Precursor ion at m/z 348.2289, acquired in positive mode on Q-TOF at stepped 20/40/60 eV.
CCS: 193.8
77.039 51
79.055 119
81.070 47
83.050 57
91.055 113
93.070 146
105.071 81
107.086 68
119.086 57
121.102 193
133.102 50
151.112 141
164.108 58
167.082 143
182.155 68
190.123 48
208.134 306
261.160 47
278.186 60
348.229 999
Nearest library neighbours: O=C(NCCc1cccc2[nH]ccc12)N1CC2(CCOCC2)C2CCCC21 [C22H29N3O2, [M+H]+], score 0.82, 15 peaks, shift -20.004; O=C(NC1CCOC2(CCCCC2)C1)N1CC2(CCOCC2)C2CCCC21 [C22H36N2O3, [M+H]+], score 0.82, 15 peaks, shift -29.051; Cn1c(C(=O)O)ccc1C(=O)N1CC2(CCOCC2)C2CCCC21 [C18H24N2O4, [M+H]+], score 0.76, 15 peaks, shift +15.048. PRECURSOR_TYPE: [M+H]+. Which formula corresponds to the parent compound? C19H29N3O3. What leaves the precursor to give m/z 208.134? C7H12N2O. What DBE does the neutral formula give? 7. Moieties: urea; pyrrolidine. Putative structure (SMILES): CCCc1ncc(CNC(=O)N2CC3(CCOCC3)C3CCCC32)o1.
